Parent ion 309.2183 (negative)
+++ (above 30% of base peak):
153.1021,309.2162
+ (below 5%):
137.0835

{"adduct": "[M-H]-", "formula": "C17H30N2O3", "smiles": "C(O)(CCCCC)CCC(=O)NNC1=CC(=O)CC(C)(C)C1", "name": "N'-(5,5-dimethyl-3-oxocyclohex-1-en-1-yl)-4-hydroxynonanehydrazide", "instrument": "Orbitrap ID-X", "collision_energy": "NCE 20%"}
